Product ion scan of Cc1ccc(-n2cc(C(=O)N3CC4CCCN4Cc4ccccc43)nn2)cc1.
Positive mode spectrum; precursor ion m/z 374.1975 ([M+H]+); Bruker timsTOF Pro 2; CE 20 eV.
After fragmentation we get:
96.081[20] 187.123[4] 229.135[12] 239.119[6] 249.103[9] 251.119[10] 263.119[19] 265.134[6] 277.134[6] 303.150[5] 346.192[86] 374.198[100]
